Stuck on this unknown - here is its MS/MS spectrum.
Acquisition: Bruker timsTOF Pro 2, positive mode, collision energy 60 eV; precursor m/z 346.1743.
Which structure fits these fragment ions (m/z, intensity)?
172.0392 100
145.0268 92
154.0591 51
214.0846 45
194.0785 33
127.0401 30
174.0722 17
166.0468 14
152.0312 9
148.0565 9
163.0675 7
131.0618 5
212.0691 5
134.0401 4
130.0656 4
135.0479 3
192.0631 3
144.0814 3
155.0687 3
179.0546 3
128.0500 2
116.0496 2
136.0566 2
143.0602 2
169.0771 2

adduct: [M+H]+
fragments: 214.0846 C11H11F3N+, 212.0691 C11H9F3N+, 166.0468 C9H6F2N+, 145.0268 C7H4F3+, 134.0401 C8H5FN+
formula: C16H22F3N3O2
smiles: CCC(CO)NC(=O)NC1CCN(c2ccccc2C(F)(F)F)C1
